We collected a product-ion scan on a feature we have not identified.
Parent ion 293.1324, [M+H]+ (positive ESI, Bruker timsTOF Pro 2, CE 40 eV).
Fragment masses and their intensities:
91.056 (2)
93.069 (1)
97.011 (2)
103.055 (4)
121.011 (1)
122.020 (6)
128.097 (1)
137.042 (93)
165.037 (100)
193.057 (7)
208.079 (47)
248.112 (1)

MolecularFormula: C15H20N2O2S. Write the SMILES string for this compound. CCC1C(=O)NCCN1C(=O)c1cc(SC)ccc1C.
